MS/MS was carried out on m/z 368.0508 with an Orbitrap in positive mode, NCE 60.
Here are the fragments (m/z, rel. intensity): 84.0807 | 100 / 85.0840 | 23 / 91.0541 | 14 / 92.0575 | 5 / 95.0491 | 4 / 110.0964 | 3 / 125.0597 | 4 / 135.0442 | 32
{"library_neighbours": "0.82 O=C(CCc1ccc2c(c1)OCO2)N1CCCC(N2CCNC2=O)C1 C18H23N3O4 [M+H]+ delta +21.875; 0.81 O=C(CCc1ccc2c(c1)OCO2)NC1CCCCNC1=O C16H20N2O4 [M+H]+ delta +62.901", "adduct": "[M+H]+", "candidate_formulas": "C20H14ClNO2S (+0.4 ppm), C10H11F6N3O3S (+2.7 ppm), C10H21Cl2FN3O2PS (-4.9 ppm); 71 CHNOPSFCl formulas within 5 ppm", "formula": "C20H14ClNO2S", "fragments": "135.0442 C8H7O2+, 95.0491 C6H7O+, 91.0541 C7H7+"}
